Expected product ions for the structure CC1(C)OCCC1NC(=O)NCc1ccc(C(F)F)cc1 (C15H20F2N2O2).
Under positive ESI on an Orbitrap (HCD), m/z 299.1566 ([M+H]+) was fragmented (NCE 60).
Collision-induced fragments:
# s, above 30% of base peak
43.0177, 81.0694, 98.0960, 141.0506
# m, 5-30%
42.0336, 69.0695, 79.0538, 83.0725, 86.0960, 91.0538, 99.0800, 116.1065
